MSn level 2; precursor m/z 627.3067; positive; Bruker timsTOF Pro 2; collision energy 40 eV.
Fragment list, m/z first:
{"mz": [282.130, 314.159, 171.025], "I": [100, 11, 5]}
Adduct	[2M+H]+
Formula	C16H21F2NO3
Smiles	COC1(C)CCCN(C(=O)c2cccc(OC(F)F)c2)CC1
